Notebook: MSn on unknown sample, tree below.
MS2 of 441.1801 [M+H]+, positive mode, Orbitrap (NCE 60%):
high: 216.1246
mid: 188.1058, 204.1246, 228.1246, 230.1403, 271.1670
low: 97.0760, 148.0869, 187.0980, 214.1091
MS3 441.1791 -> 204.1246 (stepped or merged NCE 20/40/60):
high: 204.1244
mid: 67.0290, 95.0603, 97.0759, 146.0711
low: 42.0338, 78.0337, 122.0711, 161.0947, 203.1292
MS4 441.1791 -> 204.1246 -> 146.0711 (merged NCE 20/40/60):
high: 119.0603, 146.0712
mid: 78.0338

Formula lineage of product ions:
C22H26ClN6O2+ -(C12H12ClNO2)-> C10H14N5+ -(C2H6N2)-> C8H8N3+
{"formula": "C22H25ClN6O2", "smiles": "Cc1cc(C)n(-c2cc(N3CCN(C(=O)COc4ccc(Cl)cc4)CC3)nc(C)n2)n1"}
